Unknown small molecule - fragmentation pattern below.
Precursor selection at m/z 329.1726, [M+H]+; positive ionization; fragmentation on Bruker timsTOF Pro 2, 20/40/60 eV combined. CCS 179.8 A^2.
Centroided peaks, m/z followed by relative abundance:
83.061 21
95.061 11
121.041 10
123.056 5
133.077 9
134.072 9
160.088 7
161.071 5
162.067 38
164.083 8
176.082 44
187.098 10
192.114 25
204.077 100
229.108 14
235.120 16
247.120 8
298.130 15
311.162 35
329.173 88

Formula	C16H20N6O2
Name	6-methyl-N-[(2R,3R)-1-methyl-2-(1-methyl-1H-imidazol-2-yl)-6-oxopiperidin-3-yl]pyridazine-3-carboxamide
Smiles	Cc1ccc(C(=O)NC2CCC(=O)N(C)C2c2nccn2C)nn1
